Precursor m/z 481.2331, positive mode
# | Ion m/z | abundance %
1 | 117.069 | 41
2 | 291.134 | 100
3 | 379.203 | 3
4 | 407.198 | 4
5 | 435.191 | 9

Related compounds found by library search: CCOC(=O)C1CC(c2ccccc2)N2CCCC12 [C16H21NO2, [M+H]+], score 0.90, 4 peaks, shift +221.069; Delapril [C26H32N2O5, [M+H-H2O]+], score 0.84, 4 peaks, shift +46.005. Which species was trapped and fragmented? [M+H-H2O]+. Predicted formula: C27H34N2O7. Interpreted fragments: 435.191 C25H27N2O5+; 407.198 C24H27N2O4+; 379.203 C23H27N2O3+; 291.134 C15H19N2O4+; 117.069 C9H9+. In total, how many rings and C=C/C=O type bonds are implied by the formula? 12. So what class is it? Amino acids, peptides, and analogues. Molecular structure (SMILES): CCOC(=O)C(CCc1ccccc1)NC(C)C(=O)N1Cc2cc(OC)c(OC)cc2CC1C(=O)O. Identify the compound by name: Moexipril. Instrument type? Orbitrap ID-X. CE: 20% (normalized).
